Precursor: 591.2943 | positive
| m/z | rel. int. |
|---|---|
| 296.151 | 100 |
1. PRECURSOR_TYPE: [2M+H]+
2. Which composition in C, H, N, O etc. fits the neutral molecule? C16H17N5O
3. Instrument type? Bruker timsTOF Pro 2
4. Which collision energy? 40 eV
5. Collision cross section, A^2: 235.0
